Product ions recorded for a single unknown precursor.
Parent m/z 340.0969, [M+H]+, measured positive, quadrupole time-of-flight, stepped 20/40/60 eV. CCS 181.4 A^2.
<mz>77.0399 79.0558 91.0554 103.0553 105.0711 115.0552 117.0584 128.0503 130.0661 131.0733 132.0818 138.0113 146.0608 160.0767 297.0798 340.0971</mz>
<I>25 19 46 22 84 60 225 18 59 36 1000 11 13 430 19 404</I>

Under [M+H]+, neutral M equals 340.0969 - 1.0073 = 339.0896 Da.
Accurate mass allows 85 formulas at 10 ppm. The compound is C17H14ClN5O (+2.8 ppm, 13 rings plus double bonds).
Subformula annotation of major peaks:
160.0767 C10H10NO+, loss of C7H5ClN4
132.0818 C9H10N+, loss of C8H5ClN4O
130.0661 C9H8N+, loss of C8H7ClN4O
117.0584 C8H7N+, loss of C9H8ClN4O
105.0711 C8H9+, loss of C9H6ClN5O
Substructure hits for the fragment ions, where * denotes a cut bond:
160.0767 *CC(=O)N1CCc2ccccc21
117.0584 *N1CCc2ccccc21
105.0711 *CCc1ccccc1*
Structure: O=C(Cn1nnc(-c2ccccc2Cl)n1)N1CCc2ccccc21 (C17H14ClN5O).
